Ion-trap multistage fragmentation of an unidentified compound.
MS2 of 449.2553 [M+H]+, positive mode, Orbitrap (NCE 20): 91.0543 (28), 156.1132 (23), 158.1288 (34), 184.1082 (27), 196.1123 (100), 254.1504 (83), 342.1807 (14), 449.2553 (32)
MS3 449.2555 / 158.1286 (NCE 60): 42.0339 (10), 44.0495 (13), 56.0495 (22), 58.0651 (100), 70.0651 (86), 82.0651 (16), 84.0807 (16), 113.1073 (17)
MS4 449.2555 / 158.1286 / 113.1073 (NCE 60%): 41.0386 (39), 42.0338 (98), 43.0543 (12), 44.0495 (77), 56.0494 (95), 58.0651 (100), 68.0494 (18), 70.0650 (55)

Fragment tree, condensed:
C26H33N4O3+, minus C19H17NO2 gives C7H16N3O+, minus CH3NO gives C6H13N2+
formula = C26H32N4O3
smiles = NC(=O)CN1CCCN(C(=O)C2CCC(=O)N(Cc3ccccc3)C2c2ccccc2)CC1
